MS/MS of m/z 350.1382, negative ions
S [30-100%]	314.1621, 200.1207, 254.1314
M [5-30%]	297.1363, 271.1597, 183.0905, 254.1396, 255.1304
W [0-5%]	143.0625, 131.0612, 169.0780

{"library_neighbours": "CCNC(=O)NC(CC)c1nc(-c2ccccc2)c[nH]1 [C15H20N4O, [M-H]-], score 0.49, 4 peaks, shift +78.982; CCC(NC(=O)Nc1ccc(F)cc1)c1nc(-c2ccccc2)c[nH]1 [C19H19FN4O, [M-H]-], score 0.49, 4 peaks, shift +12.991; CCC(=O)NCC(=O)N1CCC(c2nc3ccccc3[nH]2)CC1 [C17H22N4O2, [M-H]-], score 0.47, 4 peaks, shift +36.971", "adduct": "[M+Cl]-", "candidate_formulas": "C16H21N5O2 (-2.3 ppm), C9H26FN7S2 (+4.1 ppm), C11H27ClFN5S (+9.0 ppm), C13H24F3NO4 (+9.7 ppm); 23 CHNOPSFCl formulas within 10 ppm", "formula": "C16H21N5O2", "precursor_ion": "C16H21ClN5O2-", "rdbe": "9", "smiles": "C(CNC(N)=O)C(=O)N1CCC(c2nc3ccccc3[nH]2)CC1", "instrument": "Bruker timsTOF Pro 2", "collision_energy": "stepped 20/40/60 eV", "ccs": "180.2"}
